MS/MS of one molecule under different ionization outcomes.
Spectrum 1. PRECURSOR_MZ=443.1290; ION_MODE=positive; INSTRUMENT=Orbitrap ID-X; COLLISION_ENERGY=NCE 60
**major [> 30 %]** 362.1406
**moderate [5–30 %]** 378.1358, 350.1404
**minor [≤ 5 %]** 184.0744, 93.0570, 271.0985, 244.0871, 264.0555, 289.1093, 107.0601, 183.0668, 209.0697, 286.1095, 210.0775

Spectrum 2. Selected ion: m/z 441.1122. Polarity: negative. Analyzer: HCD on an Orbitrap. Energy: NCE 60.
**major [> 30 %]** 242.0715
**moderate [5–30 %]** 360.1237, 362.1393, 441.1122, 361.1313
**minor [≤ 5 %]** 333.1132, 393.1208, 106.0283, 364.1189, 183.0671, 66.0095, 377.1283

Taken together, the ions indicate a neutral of 442.1217 from 443.1290 as [M+H]+; 442.1195 from 441.1122 as [M-H]-.
Formula: C23H18N6O2S
Fragments: from the [M+H]+ precursor, 362.1406 C23H16N5+; 93.0570 C6H7N+
Smiles: c1cccc(-c2cccc(-c3nc(Nc4ccc(S(N)(=O)=O)cc4)nc4nc[nH]c34)c2)c1
Name: CDK2 inhibitor 73
